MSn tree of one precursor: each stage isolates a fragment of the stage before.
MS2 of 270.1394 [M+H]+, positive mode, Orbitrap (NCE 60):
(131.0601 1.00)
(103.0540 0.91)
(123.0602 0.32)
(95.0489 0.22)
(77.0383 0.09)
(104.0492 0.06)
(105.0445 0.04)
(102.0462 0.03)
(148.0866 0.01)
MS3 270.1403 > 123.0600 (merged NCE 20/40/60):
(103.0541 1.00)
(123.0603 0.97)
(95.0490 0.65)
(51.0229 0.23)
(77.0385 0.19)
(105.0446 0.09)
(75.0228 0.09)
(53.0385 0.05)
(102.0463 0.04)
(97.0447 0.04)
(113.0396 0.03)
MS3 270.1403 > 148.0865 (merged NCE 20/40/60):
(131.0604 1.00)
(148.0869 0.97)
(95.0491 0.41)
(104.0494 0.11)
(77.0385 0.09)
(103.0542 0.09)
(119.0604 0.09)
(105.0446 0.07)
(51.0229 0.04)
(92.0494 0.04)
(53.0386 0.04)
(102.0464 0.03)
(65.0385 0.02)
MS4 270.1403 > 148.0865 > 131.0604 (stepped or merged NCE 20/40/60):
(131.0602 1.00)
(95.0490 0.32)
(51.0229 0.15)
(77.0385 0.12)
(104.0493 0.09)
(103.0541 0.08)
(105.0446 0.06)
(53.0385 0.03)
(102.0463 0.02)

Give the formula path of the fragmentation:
C16H17FN3+ -(C8H9N3)-> C8H8F+
C16H17FN3+ -(C8H7F)-> C8H10N3+ -(H3N)-> C8H7N2+
formula: C16H16FN3
smiles: N(Cc1ccc2cn[nH]c2c1)C(C)c1ccccc1F
